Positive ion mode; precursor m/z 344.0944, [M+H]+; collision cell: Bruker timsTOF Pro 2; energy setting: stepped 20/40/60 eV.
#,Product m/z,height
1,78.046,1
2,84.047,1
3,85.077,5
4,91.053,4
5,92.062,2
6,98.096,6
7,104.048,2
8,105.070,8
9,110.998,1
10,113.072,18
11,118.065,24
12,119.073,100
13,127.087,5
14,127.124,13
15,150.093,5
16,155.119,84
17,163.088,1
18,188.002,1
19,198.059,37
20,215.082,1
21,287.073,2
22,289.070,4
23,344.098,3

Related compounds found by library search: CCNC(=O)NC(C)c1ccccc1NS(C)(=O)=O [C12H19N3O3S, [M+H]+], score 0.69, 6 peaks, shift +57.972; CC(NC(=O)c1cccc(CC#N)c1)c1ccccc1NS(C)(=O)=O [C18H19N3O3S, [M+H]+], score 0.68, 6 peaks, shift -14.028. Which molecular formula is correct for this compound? C15H19Cl2N3O2. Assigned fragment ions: 155.119 C8H15N2O+, 127.124 C7H15N2+, 119.073 C8H9N+, 113.072 C5H9N2O+, 98.096 C6H12N+. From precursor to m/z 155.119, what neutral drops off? C7H5Cl2NO. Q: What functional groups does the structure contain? amide, lactam, tertiary amine, benzene ring, aryl chloride. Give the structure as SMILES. c1(NC(=O)CN(CCC)C2CCNC2=O)cc(Cl)ccc1Cl.
